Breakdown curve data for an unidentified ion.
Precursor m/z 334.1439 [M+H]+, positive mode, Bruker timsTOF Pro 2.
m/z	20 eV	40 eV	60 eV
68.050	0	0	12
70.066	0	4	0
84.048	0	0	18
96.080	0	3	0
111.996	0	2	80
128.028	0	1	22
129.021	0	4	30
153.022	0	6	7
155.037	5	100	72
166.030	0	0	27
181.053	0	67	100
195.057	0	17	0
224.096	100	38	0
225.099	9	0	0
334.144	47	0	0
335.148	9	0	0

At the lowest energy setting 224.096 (C11H15ClN3+) is the base peak; at the highest, 181.053 (C9H10ClN2+) is.
{"formula": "C16H20ClN5O", "smiles": "Cc1cc(O)nc(C(C)N2CCN(c3ncccc3Cl)CC2)n1", "name": "2-{1-[4-(3-chloropyridin-2-yl)piperazin-1-yl]ethyl}-6-methylpyrimidin-4-ol"}
